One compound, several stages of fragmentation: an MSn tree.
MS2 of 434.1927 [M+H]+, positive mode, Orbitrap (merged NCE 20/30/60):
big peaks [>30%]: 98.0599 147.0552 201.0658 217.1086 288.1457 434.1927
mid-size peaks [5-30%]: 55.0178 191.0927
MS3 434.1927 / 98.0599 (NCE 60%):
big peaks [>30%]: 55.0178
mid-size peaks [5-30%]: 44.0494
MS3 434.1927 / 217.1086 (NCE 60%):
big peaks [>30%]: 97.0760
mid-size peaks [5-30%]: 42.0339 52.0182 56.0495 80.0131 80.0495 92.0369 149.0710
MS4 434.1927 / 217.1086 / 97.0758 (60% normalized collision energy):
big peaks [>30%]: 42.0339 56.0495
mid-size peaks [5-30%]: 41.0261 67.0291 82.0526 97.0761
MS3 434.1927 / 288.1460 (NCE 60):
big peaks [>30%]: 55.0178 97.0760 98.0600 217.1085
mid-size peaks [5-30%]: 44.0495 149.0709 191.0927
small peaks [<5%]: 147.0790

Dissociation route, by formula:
C22H24N7O3+, minus C17H16N6O2 gives C5H8NO+
C22H24N7O3+, minus C11H11N3O2 gives C11H13N4O+, minus C6H4N2O gives C5H9N2+
C22H24N7O3+, minus C8H6N2O gives C14H18N5O2+
FORMULA: C22H23N7O3
SMILES: C(Cn1nc(-n2nc(C)cc2C)ccc1=O)NC(=O)CCn1cnc2ccccc2c1=O
